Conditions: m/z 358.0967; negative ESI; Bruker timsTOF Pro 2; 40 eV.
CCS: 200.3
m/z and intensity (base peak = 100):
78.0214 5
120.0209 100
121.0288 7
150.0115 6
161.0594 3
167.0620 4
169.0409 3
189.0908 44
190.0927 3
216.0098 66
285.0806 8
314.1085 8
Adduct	[M-H]-
Neutral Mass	359.1037
Precursor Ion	C18H17ClN3O3-
Fragments	314.1085 C17H17ClN3O-, 285.0806 C16H14ClN2O-, 150.0115 C8H5ClN-, 120.0209 C5H2N3O-
Neutral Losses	CO2 (carbon dioxide) to 314.1085
Formula	C18H18ClN3O3
Rdbe	11
Groups	carboxylic acid; amide; benzene ring; aryl chloride
Smiles	O=C(O)c1cnc(C(=O)N(Cc2ccccc2Cl)C2CCCC2)cn1
